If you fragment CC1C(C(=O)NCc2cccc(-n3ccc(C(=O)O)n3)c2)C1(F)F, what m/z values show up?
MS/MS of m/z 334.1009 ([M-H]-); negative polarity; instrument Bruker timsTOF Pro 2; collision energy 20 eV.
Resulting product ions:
290.1117 100 C15H14F2N3O-
270.1057 16
250.0989 13 C15H12N3O-
198.0663 10 C11H8N3O-
240.1147 7 C14H14N3O-
170.0722 2 C10H8N3-
CCS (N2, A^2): 177.7
